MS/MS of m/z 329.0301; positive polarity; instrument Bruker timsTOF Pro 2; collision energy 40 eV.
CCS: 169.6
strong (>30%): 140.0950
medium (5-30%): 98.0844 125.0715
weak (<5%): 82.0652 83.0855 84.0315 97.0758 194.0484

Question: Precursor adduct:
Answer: [M+H]+
Question: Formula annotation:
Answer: C13H14BrFN2O2
Question: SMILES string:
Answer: CC(C)(C)c1nnc(COc2ccc(Br)cc2F)o1
